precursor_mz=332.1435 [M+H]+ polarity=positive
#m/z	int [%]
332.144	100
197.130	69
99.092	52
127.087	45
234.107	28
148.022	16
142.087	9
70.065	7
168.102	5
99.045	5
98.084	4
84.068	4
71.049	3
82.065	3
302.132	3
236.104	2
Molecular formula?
C17H21N3O2S
Tentative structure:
O=C(C1CCOC1)N1CCN(Cc2nc3ccccc3s2)CC1
MS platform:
Bruker timsTOF Pro 2
Energy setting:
20/40/60 eV combined
CCS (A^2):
175.2
